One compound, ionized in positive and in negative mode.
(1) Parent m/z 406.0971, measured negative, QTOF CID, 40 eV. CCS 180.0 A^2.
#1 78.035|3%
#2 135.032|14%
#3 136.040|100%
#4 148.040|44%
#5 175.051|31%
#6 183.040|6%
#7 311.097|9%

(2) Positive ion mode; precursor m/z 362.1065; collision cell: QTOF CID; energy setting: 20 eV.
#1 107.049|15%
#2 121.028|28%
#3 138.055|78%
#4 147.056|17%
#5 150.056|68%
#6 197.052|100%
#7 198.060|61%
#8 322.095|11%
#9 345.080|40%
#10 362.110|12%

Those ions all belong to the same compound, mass 361.0989 from 406.0971 as [M+HCOO]-; 361.0992 from 362.1065 as [M+H]+.
formula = C16H13F2N5O3
fragments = from the [M+H]+ precursor, 345.080 C16H11F2N4O3+, 322.095 C16H12N5O3+, 138.055 C7H8NO2+, 121.028 C7H5O2+, 107.049 C7H7O+
smiles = NC(=O)c1ccc(OCc2nnnn2-c2ccc(OC(F)F)cc2)cc1
name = 4-({1-[4-(difluoromethoxy)phenyl]-1H-1,2,3,4-tetrazol-5-yl}methoxy)benzamide
